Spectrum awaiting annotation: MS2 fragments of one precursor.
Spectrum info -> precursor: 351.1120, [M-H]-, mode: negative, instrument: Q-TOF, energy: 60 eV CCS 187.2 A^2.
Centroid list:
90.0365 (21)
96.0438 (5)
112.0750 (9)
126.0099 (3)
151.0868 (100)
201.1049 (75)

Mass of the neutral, [M-H]- basis: 351.1120 + 1.0073 = 352.1193 Da
Mass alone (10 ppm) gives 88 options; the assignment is C17H21ClN2O4, error +0.8 ppm, RDBE 8.
Product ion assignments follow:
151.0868 C8H11N2O-, loss of C9H9ClO3
112.0750 C6H10NO-, loss of C11H10ClNO3
96.0438 C5H6NO-, loss of C12H14ClNO3
90.0365 C6H4N-, loss of C11H16ClNO4
Result: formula C17H21ClN2O4, SMILES CCCC(=O)N1CCCC(C(=O)Nc2ccc(Cl)c(C(=O)O)c2)C1
